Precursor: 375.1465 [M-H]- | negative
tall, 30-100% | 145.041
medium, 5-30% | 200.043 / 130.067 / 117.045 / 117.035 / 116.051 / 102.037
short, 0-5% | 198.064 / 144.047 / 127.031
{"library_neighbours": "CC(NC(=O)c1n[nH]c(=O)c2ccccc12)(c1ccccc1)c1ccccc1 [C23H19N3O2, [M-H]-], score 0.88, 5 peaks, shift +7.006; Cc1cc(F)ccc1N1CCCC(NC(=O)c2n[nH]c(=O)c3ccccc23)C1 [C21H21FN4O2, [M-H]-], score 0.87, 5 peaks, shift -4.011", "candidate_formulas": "C21H20N4O3 (+0.6 ppm), C15H21N8O2P (+3.4 ppm), C16H29ClN4S2 (+4.1 ppm); 100 CHNOPSFCl formulas within 10 ppm", "formula": "C21H20N4O3", "rdbe": "14", "smiles": "CC(NC(=O)c1n[nH]c(=O)c2ccccc12)C(=O)N1c2ccccc2CC1C", "instrument": "Bruker timsTOF Pro 2", "collision_energy": "60 eV", "ccs": "196.9"}
